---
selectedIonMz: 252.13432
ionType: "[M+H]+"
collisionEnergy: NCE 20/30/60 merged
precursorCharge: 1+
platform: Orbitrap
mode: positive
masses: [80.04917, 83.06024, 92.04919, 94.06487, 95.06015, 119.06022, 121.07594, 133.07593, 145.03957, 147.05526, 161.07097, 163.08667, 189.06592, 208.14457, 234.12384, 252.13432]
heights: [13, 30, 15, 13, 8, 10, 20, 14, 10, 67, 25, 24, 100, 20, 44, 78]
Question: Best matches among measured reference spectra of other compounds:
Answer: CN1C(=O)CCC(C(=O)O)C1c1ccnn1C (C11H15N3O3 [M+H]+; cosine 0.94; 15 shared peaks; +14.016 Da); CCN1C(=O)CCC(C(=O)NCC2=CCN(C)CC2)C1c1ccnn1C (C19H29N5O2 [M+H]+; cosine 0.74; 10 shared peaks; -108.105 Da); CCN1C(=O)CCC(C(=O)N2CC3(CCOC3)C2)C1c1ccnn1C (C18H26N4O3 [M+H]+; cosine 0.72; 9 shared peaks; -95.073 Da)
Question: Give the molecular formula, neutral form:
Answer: C12H17N3O3
Question: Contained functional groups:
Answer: carboxylic acid; lactam; pyrazole
Question: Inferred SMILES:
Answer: C1CC(=O)N(CC)C(c2ccnn2C)C1C(=O)O
